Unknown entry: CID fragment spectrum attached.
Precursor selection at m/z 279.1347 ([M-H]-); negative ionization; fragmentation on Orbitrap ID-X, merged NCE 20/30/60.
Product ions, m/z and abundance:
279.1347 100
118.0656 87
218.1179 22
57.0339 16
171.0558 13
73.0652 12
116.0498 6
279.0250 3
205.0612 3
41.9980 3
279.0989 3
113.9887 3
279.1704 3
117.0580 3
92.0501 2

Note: [M-H]- assumed; M = 279.1347 + 1.0073 = 280.1420 Da.
At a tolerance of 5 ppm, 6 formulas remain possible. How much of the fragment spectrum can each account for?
C14H20N2O4 -1.2 ppm, 74%
C8H21N6O3P +2.5 ppm, 13%
C15H21FN2S +3.7 ppm, 58%
Unlike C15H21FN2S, C14H20N2O4 can explain m/z 218.1179, namely as C13H16NO2-.
Record: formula C14H20N2O4; mass accuracy -1.2 ppm; RDBE 6; chosen by fragment support.
Assign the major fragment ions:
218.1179 C13H16NO2-, loss of CH3NO2
205.0612 C10H9N2O3-, loss of C4H10O
171.0558 C10H7N2O-, loss of C4H12O3
118.0656 C8H8N-, loss of C6H11NO4
116.0498 C8H6N-, loss of C6H13NO4
73.0652 C4H9O-, loss of C10H10N2O3
57.0339 C3H5O-, loss of C11H14N2O3
Final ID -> CC(C)(C)OC(=O)Nc1ccc(C(N)CC(=O)O)cc1 | C14H20N2O4
